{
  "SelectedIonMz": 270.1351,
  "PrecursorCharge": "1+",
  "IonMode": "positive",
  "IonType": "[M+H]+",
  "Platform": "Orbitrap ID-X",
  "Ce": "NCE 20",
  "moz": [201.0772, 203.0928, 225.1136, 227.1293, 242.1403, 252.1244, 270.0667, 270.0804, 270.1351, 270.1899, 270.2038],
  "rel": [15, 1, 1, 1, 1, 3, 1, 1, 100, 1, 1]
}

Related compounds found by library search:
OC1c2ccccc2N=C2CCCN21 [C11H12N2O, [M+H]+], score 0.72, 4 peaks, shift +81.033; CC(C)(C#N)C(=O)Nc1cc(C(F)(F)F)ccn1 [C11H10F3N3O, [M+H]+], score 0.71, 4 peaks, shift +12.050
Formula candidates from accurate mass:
C6H17ClFN9 (-0.5 ppm), C14H15N5O (+0.6 ppm), C11H16FN5O2 (-3.6 ppm); 6 CHNOPSFCl formulas within 5 ppm
Formula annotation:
C14H15N5O
What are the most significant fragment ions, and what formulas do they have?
252.1244 C14H14N5+; 201.0772 C10H9N4O+
Predicted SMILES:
Cc1nc(NC(=O)C(C)(C)C#N)nn1-c1ccccc1
